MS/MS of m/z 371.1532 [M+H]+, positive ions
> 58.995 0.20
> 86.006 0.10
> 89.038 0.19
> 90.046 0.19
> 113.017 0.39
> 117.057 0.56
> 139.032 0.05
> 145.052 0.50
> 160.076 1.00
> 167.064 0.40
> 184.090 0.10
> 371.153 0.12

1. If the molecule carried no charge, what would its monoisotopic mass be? 370.1463
2. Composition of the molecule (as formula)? C19H22N4O2S
3. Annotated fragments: 160.076 C10H10NO+; 145.052 C9H7NO+; 117.057 C8H7N+
4. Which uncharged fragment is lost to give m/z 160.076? C9H13N3OS
5. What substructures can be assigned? amide; methoxy; benzene ring; indole; piperidine; thiazole
6. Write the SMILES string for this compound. COc1ccc2[nH]cc(CC(=O)NC3CCN(c4nccs4)CC3)c2c1
7. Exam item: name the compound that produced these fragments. 2-(5-methoxy-1H-indol-3-yl)-N-[1-(1,3-thiazol-2-yl)piperidin-4-yl]acetamide
8. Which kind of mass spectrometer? Orbitrap ID-X, MSn scans merged into one pseudo-MS2
9. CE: NCE 20/30/40/45/60 merged
